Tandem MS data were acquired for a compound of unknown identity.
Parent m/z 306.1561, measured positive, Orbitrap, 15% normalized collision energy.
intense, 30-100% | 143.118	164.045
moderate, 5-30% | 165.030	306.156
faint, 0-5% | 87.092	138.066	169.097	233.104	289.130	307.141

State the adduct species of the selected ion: [M+H]+. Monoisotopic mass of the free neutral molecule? 305.1488. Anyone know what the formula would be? C14H19N5O3. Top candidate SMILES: CCC(=O)N1CCC(NC(=O)Nc2ccc(C(N)=O)nc2)C1. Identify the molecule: 5-{[(1-propanoylpyrrolidin-3-yl)carbamoyl]amino}pyridine-2-carboxamide.
